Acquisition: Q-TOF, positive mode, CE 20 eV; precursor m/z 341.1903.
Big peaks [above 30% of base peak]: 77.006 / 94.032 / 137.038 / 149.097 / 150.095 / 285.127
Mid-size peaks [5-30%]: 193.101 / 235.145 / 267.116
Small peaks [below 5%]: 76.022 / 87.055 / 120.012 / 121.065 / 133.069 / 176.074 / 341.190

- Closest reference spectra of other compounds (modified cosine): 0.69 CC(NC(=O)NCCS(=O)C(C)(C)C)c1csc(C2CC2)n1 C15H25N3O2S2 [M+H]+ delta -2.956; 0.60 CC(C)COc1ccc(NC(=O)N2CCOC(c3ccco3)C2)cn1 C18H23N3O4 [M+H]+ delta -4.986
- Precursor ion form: [M+H]+
- Exact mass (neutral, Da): 340.1821
- What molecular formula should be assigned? C17H28N2O3S
- What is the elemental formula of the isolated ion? C17H29N2O3S+
- List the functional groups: urea; benzene ring
- Structure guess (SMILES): CCOc1cccc(C(C)NC(=O)NCCS(=O)C(C)(C)C)c1
- Compound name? 1-[1-(3-ethoxyphenyl)ethyl]-3-[2-(2-methylpropane-2-sulfinyl)ethyl]urea
